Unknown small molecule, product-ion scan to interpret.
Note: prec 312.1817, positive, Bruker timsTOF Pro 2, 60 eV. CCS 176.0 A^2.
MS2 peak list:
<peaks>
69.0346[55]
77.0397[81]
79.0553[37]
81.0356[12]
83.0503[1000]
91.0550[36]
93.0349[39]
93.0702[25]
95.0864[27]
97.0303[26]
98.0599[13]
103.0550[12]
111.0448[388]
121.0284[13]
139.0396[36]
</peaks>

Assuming [M+H]+, subtracting the adduct gives 312.1817 - 1.0073 = 311.1744 Da for the neutral.
10 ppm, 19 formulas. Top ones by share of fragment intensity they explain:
C16H25NO5 +3.7 ppm, 99%
C14H22FN5O2 -4.3 ppm, 100%
C15H26N3O2P -5.9 ppm, 98%
C11H23F2N5O3 -7.9 ppm, 96%
C9H22FN7O4 +8.7 ppm, 98%
Equal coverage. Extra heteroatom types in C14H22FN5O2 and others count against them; C16H25NO5 stands (+3.7 ppm, RDBE 5).
My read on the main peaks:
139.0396 C7H7O3+, loss of C9H19NO2
111.0448 C6H7O2+, loss of C10H19NO3
93.0349 C6H5O+, loss of C10H21NO4
91.0550 C7H7+, loss of C9H19NO5
83.0503 C5H7O+, loss of C11H19NO4
79.0553 C6H7+, loss of C10H19NO5
77.0397 C6H5+, loss of C10H21NO5
69.0346 C4H5O+, loss of C12H21NO4
Give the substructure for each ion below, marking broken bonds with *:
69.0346 *OC(*)C1CC1
So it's CC1(CNC(=O)C2=CC(O)C(O)C(O)C2)CCOC1C1CC1, which fits C16H25NO5.
